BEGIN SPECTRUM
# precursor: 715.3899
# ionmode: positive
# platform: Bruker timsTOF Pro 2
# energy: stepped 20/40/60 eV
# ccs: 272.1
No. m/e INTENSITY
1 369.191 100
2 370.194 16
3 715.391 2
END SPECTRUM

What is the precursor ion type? [2M+Na]+
Elemental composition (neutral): C18H26N4O3
Calculated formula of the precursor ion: C36H52N8NaO6+
